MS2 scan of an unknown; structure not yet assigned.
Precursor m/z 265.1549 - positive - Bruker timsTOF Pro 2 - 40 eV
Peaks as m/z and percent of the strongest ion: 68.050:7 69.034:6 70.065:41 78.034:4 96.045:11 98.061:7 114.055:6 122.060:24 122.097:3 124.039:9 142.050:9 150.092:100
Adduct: [M+H]+
Neutral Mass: 264.1474
Precursor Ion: C14H21N2O3+
Fragments: 150.092 C9H12NO+; 142.050 C6H8NO3+; 124.039 C6H6NO2+; 122.060 C7H8NO+; 98.061 C5H8NO+; 96.045 C5H6NO+; 70.065 C4H8N+; 68.050 C4H6N+
Diagnostic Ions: 70.065 = pyrrolinium (proline/pyrrolidine immonium)
Formula: C14H20N2O3
Rdbe: 6
Groups: carboxylic acid; amide; pyrrolidine
Smiles: CCn1c(C)cc(C(=O)N2CCC(C(=O)O)C2)c1C
